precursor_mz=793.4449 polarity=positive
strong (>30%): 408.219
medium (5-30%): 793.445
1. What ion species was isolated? [2M+Na]+
2. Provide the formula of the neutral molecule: C21H28FN5O
3. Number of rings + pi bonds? 10
4. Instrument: Bruker timsTOF Pro 2
5. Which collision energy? 20 eV
6. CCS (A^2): 282.9
